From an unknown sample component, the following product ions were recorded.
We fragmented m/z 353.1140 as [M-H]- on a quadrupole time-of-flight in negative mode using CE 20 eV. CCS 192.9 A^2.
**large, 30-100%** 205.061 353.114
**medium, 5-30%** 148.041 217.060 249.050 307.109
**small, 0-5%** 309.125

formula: C19H18N2O5
name: 2-[1-(3-oxo-3,4-dihydro-2H-1,4-benzoxazin-6-yl)-N-(2-phenylethyl)formamido]acetic acid
smiles: O=C(O)CN(CCc1ccccc1)C(=O)c1ccc2c(c1)NC(=O)CO2
